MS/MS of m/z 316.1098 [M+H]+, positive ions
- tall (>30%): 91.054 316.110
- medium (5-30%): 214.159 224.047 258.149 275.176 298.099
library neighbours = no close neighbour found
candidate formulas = C18H18ClNO2 (-0.3 ppm), C17H18NO3P (+0.3 ppm), C13H15F2N3O4 (-1.7 ppm); 23 CHNOPSFCl formulas within 5 ppm
formula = C18H18ClNO2
neutral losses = H2O (water) to 298.099; C7H8 (toluene) to 224.047
groups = carboxylic acid, tertiary amine, benzene ring, pyrrolidine, aryl chloride
smiles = O=C(O)C1CN(Cc2ccccc2)CC1c1ccc(Cl)cc1
name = Trans-1-benzyl-4-(4-chlorophenyl)pyrrolidine-3-carboxylic acid
instrument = Orbitrap ID-X
collision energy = NCE 20%
